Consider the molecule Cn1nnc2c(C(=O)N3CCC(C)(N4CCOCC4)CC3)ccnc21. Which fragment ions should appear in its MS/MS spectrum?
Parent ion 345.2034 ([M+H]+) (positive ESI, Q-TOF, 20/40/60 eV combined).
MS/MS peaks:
161.046 100
178.073 53
258.136 50
345.204 46
190.073 43
88.076 30
81.071 21
78.035 20
Ion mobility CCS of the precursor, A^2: 176.2
